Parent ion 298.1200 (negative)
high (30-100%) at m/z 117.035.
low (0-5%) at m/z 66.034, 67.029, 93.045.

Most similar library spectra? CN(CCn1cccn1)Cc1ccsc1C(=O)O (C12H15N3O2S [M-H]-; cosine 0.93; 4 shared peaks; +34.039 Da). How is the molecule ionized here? [M-H]-. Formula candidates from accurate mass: C16H17N3O3 (+1.0 ppm), C14H22NO4P (-4.6 ppm), C9H22N3O6P (+8.9 ppm); 32 CHNOPSFCl formulas within 10 ppm. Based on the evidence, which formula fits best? C16H17N3O3. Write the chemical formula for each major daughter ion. 117.035 C8H5O-. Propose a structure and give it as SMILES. CN(CCn1cccn1)Cc1c(C(=O)O)oc2ccccc12. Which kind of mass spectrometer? Bruker timsTOF Pro 2. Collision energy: 60 eV. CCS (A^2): 180.7.
